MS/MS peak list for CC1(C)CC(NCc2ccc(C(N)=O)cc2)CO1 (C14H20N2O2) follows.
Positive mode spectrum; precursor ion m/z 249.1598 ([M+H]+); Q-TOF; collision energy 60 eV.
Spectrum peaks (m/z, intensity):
77.0390=23
79.0552=10
89.0387=4
90.0471=4
106.0657=100
